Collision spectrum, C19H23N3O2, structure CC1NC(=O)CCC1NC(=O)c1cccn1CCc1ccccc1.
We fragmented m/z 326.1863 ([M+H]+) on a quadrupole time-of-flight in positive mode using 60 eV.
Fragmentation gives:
{77.040, 22} | {79.055, 23} | {80.051, 11} | {91.055, 4} | {92.050, 3} | {103.055, 38} | {105.071, 100} | {127.055, 2} | {128.050, 6} | {128.063, 6} | {130.066, 2} | {131.050, 17} | {152.063, 8} | {153.070, 6} | {154.067, 7} | {155.073, 6} | {167.073, 5} | {168.082, 25} | {170.097, 9} | {180.082, 17}.
